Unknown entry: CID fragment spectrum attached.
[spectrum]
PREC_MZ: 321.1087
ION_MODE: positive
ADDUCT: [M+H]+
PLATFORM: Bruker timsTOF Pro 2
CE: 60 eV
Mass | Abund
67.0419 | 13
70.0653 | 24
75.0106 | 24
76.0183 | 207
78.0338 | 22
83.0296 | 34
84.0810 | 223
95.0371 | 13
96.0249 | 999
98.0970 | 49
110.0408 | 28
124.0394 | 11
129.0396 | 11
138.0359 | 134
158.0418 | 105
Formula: C13H18F2N2O3S
Smiles: CC1CCCCN1S(=O)(=O)c1cccnc1OCC(F)F
